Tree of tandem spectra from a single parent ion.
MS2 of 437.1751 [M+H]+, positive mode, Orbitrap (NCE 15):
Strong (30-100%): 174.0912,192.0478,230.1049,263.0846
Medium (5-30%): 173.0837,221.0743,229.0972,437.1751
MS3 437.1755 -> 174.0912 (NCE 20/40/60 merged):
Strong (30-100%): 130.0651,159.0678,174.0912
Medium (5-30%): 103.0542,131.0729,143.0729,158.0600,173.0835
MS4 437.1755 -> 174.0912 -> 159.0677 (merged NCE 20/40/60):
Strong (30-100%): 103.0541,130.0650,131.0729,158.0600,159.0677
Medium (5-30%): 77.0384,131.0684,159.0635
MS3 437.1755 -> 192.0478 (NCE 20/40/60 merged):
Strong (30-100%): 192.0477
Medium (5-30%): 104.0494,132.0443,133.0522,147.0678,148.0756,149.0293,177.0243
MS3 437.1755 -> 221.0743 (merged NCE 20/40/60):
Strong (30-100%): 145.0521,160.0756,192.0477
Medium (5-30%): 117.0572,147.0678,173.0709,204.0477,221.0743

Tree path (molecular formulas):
C22H25N6O2S+ -(C11H13N5OS)-> C11H12NO+ -(CH3)-> C10H9NO+
C22H25N6O2S+ -(C11H12N4O)-> C11H13N2OS+
- Give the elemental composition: C22H24N6O2S
- Identity: 2-[1-(2-ethylphenyl)tetrazol-5-yl]sulfanyl-N-[2-(6-methoxy-1H-indol-3-yl)ethyl]acetamide
- Suggested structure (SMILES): COc1ccc2c(CCNC(=O)CSc3nnnn3-c3ccccc3CC)c[nH]c2c1
